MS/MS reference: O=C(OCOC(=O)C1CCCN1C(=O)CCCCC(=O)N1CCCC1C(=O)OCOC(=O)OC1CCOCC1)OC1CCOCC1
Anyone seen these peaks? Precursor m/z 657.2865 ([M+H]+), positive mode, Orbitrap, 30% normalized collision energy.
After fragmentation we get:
STRONG, over 30%: 70.065 [C4H8N+] 180.102 [C10H14NO2+] 198.113 [C10H16NO3+] 226.108 [C11H16NO4+] 384.166 [C18H26NO8+]. MEDIUM, 5 to 30%: 85.065 [C5H9O+] 300.108 [C13H18NO7+] 326.160 [C16H24NO6+].
